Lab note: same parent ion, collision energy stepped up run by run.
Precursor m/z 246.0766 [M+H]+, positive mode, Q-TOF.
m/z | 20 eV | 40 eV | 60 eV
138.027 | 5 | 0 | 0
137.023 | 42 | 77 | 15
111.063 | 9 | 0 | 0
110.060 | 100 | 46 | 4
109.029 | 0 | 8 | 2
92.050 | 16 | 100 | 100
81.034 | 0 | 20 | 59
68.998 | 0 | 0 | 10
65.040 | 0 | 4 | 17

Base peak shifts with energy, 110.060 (C6H8NO+) first, then 92.050 (C6H6N+) at the top of the ramp.
Fragments	137.023 C7H5O3+; 110.060 C6H8NO+; 92.050 C6H6N+; 81.034 C5H5O+; 65.040 C5H5+
Formula	C13H11NO4
Smiles	O=C(OCc1ccccn1)c1ccc(O)cc1O
Name	(pyridin-2-yl)methyl 2,4-dihydroxybenzoate
